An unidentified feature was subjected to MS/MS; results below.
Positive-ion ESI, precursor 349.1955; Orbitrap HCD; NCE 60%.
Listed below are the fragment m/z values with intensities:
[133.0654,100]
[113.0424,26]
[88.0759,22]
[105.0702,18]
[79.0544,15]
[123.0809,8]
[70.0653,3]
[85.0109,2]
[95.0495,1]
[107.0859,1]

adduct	[M+H]+
neutral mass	348.1871
precursor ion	C19H29N2O2S+
fragments	133.0654 C9H9O+, 113.0424 C6H9S+, 88.0759 C4H10NO+
formula	C19H28N2O2S
rdbe	7
groups	amide, tertiary amine, thioether, benzene ring, morpholine
smiles	Cc1ccc(C)c(C(=O)NCC2(N3CCOCC3)CCSCC2)c1
name	2,5-dimethyl-N-{[4-(morpholin-4-yl)thian-4-yl]methyl}benzamide
